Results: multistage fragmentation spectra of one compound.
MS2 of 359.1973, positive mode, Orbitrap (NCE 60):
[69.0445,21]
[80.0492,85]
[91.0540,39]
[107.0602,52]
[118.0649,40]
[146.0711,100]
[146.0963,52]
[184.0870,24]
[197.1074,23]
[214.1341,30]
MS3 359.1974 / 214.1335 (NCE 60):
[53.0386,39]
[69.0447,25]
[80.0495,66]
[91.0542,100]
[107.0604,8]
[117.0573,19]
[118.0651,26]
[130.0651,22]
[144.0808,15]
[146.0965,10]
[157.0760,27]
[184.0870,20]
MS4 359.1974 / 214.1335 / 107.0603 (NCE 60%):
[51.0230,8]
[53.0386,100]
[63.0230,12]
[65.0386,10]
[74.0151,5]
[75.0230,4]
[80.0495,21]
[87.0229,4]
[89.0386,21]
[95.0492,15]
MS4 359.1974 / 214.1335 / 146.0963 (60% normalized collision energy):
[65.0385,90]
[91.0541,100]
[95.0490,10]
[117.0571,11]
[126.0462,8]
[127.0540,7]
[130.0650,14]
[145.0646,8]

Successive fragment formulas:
C21H23N6+, minus C8H7N3 gives C13H16N3+, minus C7H9N gives C6H7N2+
- Identify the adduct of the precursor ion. [M+H]+
- Formula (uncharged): C21H22N6
- What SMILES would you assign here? CCc1c(NCc2ncnn2-c2ccccc2)cnn1-c1ccccc1C
